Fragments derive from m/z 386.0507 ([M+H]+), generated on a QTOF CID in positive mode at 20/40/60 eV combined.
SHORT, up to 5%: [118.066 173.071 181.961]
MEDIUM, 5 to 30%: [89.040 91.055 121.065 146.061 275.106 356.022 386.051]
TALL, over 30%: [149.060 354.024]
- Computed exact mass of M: 385.0426
- What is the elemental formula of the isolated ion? C18H17BrN3O2+
- Annotated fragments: 354.024 C17H13BrN3O+; 149.060 C9H9O2+; 89.040 C7H5+
- Can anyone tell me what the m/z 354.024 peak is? C17H13BrN3O+
- Name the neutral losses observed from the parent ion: CH4O (methanol) to 354.024
- Key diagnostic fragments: 91.055 = benzyl/tropylium
- Empirical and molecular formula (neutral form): C18H16BrN3O2
- Ring/double-bond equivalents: 12
- Substructures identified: amide, methoxy, benzene ring, pyrazole, aryl bromide
- Predicted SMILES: COCc1cccc(C(=O)Nc2cnn(-c3ccccc3Br)c2)c1
